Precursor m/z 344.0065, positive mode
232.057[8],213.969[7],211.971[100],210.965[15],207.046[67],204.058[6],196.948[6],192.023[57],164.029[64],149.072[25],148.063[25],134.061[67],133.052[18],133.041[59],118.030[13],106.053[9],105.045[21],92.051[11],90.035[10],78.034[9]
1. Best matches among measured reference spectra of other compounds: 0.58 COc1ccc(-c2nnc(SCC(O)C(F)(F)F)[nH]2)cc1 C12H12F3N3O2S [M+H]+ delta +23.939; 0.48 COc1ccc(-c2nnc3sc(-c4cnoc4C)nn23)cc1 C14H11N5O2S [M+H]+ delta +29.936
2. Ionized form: [M+H]+
3. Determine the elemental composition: C12H14BrN3O2S
4. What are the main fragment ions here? 204.058 C10H10N3S+
5. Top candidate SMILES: COc1ccc(-c2nnc(SCCCO)[nH]2)cc1Br
6. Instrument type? Bruker timsTOF Pro 2
7. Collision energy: 60 eV
8. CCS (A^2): 172.2
